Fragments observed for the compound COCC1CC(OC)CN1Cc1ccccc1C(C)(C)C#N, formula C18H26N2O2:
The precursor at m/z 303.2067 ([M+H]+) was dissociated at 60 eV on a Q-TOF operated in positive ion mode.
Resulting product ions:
89.038:10[C7H5+] 90.046:10[C7H6+] 91.054:100[C7H7+] 115.054:66[C9H7+] 116.058:61 117.057:35[C8H7N+] 117.069:9[C9H9+] 118.065:18[C8H8N+] 128.062:8[C10H8+] 129.070:15[C10H9+] 130.067:9 131.086:23[C10H11+] 142.065:24[C10H8N+] 143.073:98[C10H9N+] 157.088:13[C11H11N+] 158.096:20[C11H12N+]
CCS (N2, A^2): 167.6
